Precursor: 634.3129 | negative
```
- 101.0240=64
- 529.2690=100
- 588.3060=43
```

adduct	[M+HCOO]-
formula	C34H43N3O6
smiles	CC(=O)NC1CC(=O)C23C(=O)NC(Cc4c[nH]c5ccccc45)C2C(C)=C(C)C(O)C3C=CCC(C)C=C(C)C(O)C1O
instrument	Orbitrap ID-X
collision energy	NCE 15
